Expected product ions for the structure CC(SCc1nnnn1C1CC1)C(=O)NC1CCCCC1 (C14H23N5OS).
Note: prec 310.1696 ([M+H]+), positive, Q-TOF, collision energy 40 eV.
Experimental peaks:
73.011 | 75
83.086 | 40
85.011 | 31
98.097 | 10
100.022 | 69
102.038 | 12
104.017 | 62
118.033 | 100
127.033 | 15
183.071 | 39
186.095 | 12
200.112 | 17
CCS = 177.8
